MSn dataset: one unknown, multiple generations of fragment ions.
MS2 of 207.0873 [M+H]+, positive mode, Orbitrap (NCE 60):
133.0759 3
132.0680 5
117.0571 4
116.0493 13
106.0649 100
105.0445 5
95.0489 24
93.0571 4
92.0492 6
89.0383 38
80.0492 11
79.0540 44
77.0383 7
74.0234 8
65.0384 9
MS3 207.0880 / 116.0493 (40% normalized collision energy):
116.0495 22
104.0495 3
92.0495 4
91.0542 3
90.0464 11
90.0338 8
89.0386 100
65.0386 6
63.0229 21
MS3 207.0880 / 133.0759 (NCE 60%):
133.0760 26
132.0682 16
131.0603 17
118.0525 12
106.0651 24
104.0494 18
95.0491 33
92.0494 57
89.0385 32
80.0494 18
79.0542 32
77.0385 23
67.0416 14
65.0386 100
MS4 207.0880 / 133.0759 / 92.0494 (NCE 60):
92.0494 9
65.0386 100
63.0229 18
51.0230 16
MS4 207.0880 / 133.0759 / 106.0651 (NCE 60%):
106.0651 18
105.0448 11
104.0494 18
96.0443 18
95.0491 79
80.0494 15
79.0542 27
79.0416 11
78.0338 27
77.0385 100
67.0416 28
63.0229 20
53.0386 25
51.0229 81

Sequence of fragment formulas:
C9H11N4O2+, minus CH5N3O2 gives C8H6N+
formula: C9H10N4O2
name: 4-Azido-L-phenylalanine
smiles: [N-]=[N+]=Nc1ccc(CC(N)C(=O)O)cc1
